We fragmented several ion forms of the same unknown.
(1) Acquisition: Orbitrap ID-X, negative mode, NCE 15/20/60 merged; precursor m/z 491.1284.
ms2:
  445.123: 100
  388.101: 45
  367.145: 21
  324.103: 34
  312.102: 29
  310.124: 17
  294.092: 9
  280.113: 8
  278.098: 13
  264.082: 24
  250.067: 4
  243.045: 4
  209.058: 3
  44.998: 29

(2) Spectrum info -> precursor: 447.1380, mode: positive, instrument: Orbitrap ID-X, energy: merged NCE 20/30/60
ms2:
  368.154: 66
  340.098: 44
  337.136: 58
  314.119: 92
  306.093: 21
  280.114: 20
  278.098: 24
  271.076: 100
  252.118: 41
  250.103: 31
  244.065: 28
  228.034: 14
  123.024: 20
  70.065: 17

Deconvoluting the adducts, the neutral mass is 446.1302 from 491.1284 as [M+HCOO]-, 446.1307 from 447.1380 as [M+H]+.
What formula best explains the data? C22H23FN2O5S
For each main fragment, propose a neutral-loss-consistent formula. from the [M+H]+ precursor, 368.154 C21H21FN2O3+, 337.136 C20H18FN2O2+, 278.098 C18H13FNO+, 252.118 C17H15FN+, 250.103 C17H13FN+
Which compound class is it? 2-arylbenzofuran flavonoids
What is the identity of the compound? Nesbuvir
Proposed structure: c1(-c2ccc(F)cc2)oc2cc(N(CCO)S(C)(=O)=O)c(C3CC3)cc2c1C(=O)NC
